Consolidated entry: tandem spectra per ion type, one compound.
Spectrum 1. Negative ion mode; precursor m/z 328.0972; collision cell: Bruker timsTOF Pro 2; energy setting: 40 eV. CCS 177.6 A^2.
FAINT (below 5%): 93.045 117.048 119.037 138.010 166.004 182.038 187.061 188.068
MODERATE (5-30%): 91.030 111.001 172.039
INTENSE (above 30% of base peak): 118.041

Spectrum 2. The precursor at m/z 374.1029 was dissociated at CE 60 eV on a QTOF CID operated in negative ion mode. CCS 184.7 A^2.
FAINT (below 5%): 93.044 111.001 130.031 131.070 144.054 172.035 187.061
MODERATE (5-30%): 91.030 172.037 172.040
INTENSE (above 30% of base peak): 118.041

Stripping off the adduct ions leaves 329.1045 from 328.0972 as [M-H]-, 329.1047 from 374.1029 as [M+HCOO]-.
Question: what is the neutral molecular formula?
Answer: C16H16ClN5O
Question: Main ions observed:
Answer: from the [M-H]- precursor, 138.010 C7H5ClN-; 118.041 C6H4N3-; 111.001 C6H4Cl-
Question: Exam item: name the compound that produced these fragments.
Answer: 1-[(4-chlorophenyl)methyl]-3-(1-{[1,2,4]triazolo[4,3-a]pyridin-3-yl}ethyl)urea
Question: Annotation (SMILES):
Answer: CC(NC(=O)NCc1ccc(Cl)cc1)c1nnc2ccccn12
